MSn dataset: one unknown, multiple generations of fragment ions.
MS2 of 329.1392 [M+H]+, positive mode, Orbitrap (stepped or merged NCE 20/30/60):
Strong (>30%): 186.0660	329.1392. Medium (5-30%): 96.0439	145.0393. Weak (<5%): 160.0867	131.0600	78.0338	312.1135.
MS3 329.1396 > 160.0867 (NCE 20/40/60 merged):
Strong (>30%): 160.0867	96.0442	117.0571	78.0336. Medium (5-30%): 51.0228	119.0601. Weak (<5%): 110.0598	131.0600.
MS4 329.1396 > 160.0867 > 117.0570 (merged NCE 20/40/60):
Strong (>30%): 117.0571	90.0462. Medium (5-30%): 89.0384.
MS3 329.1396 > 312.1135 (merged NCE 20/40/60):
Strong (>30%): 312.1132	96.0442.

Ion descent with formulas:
C20H17N4O+ -(C11H7NO)-> C9H10N3+ -(CH3N2)-> C8H7N+
C20H17N4O+ -(H3N)-> C20H14N3O+
- What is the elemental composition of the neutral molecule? C20H16N4O
- Give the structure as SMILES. Cc1c(C(=O)Nc2ccc3ccccc3c2)cnn1-c1ccccn1
